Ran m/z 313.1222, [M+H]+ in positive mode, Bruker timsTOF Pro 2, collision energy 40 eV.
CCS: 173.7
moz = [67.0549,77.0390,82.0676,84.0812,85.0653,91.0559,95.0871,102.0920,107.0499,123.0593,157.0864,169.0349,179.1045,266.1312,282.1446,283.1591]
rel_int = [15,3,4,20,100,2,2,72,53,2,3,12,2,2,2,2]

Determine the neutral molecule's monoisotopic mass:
312.1144
Determine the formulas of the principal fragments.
102.0920 C5H12NO+; 85.0653 C5H9O+; 84.0812 C5H10N+; 67.0549 C5H7+
Peak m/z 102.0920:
C5H12NO+
Characteristic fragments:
77.0390 = phenyl
Composition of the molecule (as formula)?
C14H20N2O4S
Q: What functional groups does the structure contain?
urea, benzene ring
Which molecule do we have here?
1-[(4-methanesulfonylphenyl)methyl]-3-[(oxolan-2-yl)methyl]urea
Any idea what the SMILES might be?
CS(=O)(=O)c1ccc(CNC(=O)NCC2CCCO2)cc1
